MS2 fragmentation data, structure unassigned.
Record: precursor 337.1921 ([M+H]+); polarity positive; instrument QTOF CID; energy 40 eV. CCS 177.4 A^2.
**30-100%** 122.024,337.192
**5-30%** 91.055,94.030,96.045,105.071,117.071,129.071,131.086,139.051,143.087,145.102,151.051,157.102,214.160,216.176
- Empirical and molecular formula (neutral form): C21H24N2O2
- Structure, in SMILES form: O=C(c1cc[nH]c(=O)c1)N1CCCC2(CCCCc3ccccc32)C1
